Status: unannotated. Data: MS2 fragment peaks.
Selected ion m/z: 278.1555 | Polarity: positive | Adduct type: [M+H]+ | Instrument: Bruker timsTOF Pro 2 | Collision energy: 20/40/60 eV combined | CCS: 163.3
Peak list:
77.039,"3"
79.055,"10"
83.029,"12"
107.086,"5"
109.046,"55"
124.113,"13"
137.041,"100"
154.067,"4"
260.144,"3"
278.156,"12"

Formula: C16H20FNO2
Smiles: C1CC2CC1C(NC(=O)c1ccc(F)cc1C)C2CO
Name: 4-fluoro-N-[3-(hydroxymethyl)bicyclo[2.2.1]heptan-2-yl]-2-methylbenzamide
